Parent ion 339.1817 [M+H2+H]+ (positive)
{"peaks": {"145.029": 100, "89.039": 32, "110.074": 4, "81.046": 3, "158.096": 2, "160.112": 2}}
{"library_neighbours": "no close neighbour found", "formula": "C19H20N4O2", "smiles": "CN(c1cccnn1)C1CCN(C(=O)c2cc3ccccc3o2)CC1", "instrument": "Bruker timsTOF Pro 2", "collision_energy": "60 eV", "ccs": "191.5"}
